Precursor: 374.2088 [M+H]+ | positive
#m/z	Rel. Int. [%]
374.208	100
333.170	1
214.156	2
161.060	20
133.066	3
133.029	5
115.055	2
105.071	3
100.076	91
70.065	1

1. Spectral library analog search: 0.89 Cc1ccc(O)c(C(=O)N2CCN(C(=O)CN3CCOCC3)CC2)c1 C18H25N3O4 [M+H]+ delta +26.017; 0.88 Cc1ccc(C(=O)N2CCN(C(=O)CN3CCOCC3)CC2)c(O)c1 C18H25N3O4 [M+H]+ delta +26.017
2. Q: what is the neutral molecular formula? C20H27N3O4
3. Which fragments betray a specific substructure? 100.076 = methylene-morpholinium
4. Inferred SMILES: C=CCOc1ccccc1C(=O)N1CCN(C(=O)CN2CCOCC2)CC1
5. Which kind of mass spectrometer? Bruker timsTOF Pro 2
6. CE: 20/40/60 eV combined
7. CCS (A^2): 183.3
